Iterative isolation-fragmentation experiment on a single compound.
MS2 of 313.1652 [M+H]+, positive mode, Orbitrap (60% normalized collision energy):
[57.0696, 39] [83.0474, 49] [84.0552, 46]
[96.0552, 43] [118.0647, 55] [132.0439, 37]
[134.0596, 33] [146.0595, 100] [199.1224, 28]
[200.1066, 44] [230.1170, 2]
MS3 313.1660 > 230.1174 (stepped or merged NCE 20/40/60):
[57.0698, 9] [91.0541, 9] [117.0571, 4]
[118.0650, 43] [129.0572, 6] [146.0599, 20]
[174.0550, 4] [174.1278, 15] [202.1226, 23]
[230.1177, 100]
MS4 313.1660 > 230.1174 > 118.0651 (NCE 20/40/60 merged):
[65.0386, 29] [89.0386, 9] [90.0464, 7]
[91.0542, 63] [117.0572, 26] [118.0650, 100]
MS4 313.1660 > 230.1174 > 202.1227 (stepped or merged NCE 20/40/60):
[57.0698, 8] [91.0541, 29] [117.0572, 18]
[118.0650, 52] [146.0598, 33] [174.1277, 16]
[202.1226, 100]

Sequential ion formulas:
C17H21N4O2+ -(C3H5N3)-> C14H16NO2+ -(C6H8O2)-> C8H8N+
C17H21N4O2+ -(C3H5N3)-> C14H16NO2+ -(CO)-> C13H16NO+
1. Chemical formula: C17H20N4O2
2. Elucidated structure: c1cc(NC(=O)COc2cccc3c2ccn3CC(C)C)[nH]n1
